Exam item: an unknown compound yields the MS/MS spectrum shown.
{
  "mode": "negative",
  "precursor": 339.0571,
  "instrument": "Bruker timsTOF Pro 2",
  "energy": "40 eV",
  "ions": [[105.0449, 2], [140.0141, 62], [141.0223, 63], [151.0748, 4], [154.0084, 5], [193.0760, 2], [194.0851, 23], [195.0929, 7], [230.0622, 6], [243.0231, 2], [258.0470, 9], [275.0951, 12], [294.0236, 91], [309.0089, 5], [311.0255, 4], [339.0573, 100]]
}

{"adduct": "[M-H]-", "neutral_mass": "340.0648", "precursor_ion": "C15H16ClN2O3S-", "fragments": "311.0255 C13H12ClN2O3S-, 309.0089 C13H10ClN2O3S-, 294.0236 C13H11ClN2O2S-, 258.0470 C13H10N2O2S-, 141.0223 C6H6ClN2-", "neutral_losses": "C2H4 (ethylene) to 311.0255", "formula": "C15H17ClN2O3S", "rdbe": "8", "groups": "aniline nitrogen, sulfonamide, benzene ring, pyridine, aryl chloride", "smiles": "CCOCc1cccc(S(=O)(=O)Nc2ccnc(C)c2Cl)c1"}
